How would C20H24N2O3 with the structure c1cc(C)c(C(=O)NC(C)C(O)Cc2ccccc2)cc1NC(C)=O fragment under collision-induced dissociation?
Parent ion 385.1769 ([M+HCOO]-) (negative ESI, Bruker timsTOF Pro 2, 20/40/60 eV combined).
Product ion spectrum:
Low abundance, up to 5%: m/z 279.150 [C18H19N2O-]; 98.024 [C4H4NO2-]
Less abundant, 5 to 30%: m/z 321.163 [C20H21N2O2-]; 205.098 [C11H13N2O2-]; 148.076 [C9H10NO-]
Abundant, over 30%: m/z 339.172 [C20H23N2O3-]; 247.109 [C13H15N2O3-]
